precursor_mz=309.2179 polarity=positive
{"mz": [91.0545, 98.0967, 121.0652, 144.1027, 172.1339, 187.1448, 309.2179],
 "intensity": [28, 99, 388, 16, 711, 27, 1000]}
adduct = [M+H]+
formula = C17H28N2O3
precursor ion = C17H29N2O3+
fragments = 172.1339 C9H18NO2+, 121.0652 C8H9O+, 98.0967 C6H12N+
diagnostic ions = 91.0545 = benzyl/tropylium
rdbe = 5
smiles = N1(CC(O)COC)CCC(NCc2ccccc2OC)CC1
name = 1-methoxy-3-(4-{[(2-methoxyphenyl)methyl]amino}piperidin-1-yl)propan-2-ol
instrument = Bruker timsTOF Pro 2
collision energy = 20 eV
ccs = 172.3
